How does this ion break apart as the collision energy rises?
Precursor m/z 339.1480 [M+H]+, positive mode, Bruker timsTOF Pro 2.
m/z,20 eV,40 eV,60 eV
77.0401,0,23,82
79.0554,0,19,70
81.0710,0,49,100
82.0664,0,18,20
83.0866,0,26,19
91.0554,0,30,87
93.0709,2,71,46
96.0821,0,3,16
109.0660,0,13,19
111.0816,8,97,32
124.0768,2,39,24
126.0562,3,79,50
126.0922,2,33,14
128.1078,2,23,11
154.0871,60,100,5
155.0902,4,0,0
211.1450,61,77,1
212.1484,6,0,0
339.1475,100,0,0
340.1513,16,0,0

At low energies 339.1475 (C17H24ClN2O3+) dominates the spectrum; 81.0710 (C6H9+) does so at high energies.
{"formula": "C17H23ClN2O3", "smiles": "CC(CNC(=O)N1CCC2(CCOC2)C1)Oc1ccc(Cl)cc1"}
